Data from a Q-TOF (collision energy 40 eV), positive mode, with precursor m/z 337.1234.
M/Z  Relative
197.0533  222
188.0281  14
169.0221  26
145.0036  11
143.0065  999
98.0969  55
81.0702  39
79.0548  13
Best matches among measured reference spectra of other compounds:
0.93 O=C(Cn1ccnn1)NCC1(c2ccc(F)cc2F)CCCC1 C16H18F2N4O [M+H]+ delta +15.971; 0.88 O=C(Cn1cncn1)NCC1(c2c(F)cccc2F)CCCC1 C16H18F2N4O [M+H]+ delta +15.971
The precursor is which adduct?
[M+H]+
Possible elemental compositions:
C16H18ClFN4O (+2.4 ppm), C16H20F4OS (-2.9 ppm), C13H22ClFN4OS (-7.6 ppm), C10H23Cl2FN4O3 (+8.9 ppm), C11H20F4N2O3S (+9.1 ppm); 75 CHNOPSFCl formulas within 10 ppm
Formula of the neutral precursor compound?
C16H18ClFN4O
Structure, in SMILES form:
C(=O)(Cn1ccnn1)NCC1(c2ccc(F)cc2Cl)CCCC1
